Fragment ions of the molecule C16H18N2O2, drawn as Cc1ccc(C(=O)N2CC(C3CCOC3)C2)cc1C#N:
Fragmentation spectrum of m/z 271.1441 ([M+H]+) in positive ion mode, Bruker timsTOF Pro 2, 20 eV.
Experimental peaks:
144.0451[100] C9H6NO+ / 271.1444[50] C16H19N2O2+ / 110.0967[11] C7H12N+ / 173.0714[7] C10H9N2O+ / 111.0804[3] C7H11O+ / 93.0694[2] C7H9+
